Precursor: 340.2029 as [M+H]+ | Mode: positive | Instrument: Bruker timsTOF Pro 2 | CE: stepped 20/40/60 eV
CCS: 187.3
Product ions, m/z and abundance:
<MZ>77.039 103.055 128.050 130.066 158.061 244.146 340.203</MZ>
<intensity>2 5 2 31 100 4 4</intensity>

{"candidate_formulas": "C18H30NO3P (-2.1 ppm), C20H25N3O2 (+2.8 ppm), C10H23F2N9O2 (+4.0 ppm); 29 CHNOPSFCl formulas within 10 ppm", "formula": "C20H25N3O2", "fragments": "244.146 C14H18N3O+, 158.061 C10H8NO+, 130.066 C9H8N+", "smiles": "O=C(c1cccc2c1ccn2C)N1CCN(C(=O)C2CCCC2)CC1"}
